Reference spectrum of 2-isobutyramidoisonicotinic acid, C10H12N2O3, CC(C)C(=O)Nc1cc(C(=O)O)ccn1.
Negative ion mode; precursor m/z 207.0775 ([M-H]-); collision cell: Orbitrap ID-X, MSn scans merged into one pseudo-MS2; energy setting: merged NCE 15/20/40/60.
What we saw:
• 93.0456	100 [C5H5N2-]
• 163.0873	71 [C9H11N2O-]
• 207.0768	13 [C10H11N2O3-]
• 86.0607	6 [C4H8NO-]
• 66.0347	5 [C4H4N-]
• 41.9982	2 [CNO-]
